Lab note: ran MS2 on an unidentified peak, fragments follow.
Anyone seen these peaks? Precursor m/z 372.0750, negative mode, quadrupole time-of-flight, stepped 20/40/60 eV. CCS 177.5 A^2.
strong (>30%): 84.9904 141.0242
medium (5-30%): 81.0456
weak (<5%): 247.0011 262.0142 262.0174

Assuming [M-H]-, what neutral mass results? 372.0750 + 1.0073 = 373.0823 Da.
Formula: C14H14F3N5O2S, +0.7 ppm, RDBE 9 (one of 133 candidates at 10 ppm).
Assign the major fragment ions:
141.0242 C4H5N4S-, loss of C10H8F3NO2
84.9904 CF3O-, loss of C13H13N5OS
Final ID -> O=C(CSc1nnnn1C1CC1)NCc1ccccc1OC(F)(F)F | C14H14F3N5O2S
